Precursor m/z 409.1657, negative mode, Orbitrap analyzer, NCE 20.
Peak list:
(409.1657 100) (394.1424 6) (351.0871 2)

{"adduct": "[M-H]-", "formula": "C24H26O6", "fragments": "394.1424 C23H22O6-", "class": "Benzopyrans", "np_class": "Shikimates and Phenylpropanoids > Xanthones > Plant xanthones", "smiles": "COc1c(O)cc2oc3cc(O)c4c(c3c(=O)c2c1CC=C(C)C)OC(C)(C)CC4", "name": "1-Isomangostin", "main_genus": "Garcinia"}
